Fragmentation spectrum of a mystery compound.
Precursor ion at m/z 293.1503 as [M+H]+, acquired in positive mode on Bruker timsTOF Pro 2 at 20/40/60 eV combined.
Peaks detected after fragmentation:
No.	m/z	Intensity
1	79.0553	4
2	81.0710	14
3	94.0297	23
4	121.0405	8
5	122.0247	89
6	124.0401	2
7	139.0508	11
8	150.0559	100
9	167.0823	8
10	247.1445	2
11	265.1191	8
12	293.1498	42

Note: [M+H]+ assumed; M = 293.1503 - 1.0073 = 292.1430 Da.
Mass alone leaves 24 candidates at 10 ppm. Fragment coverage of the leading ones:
C15H20N2O4 +2.5 ppm, 100%
C13H17FN6O -6.0 ppm, 63%
C6H19F3N8S +8.5 ppm, 43%
Since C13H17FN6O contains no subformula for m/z 122.0247, and C15H20N2O4 yields C6H4NO2+, the latter is preferred.
Of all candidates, C15H20N2O4 explains the product ions best (+2.5 ppm, RDBE 7).
Key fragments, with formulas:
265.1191 C13H17N2O4+, loss of ethylene (C2H4)
167.0823 C8H11N2O2+, loss of C7H10O2
150.0559 C8H8NO2+, loss of C7H13NO2
139.0508 C6H7N2O2+, loss of C9H14O2
122.0247 C6H4NO2+, loss of C9H17NO2
121.0405 C6H5N2O+, loss of C9H16O3
94.0297 C5H4NO+, loss of C10H17NO3
81.0710 C6H9+, loss of C9H12N2O4
79.0553 C6H7+, loss of C9H14N2O4
Fragment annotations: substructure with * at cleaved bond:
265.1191 *Oc1ncccc1C(=O)NC1CCC(C(=O)O)CC1
167.0823 *NC(=O)c1cccnc1OCC
150.0559 *C(=O)c1cccnc1OCC
139.0508 *NC(=O)c1cccnc1O*
Confirmed: CCOc1ncccc1C(=O)NC1CCC(C(=O)O)CC1 (C15H20N2O4).
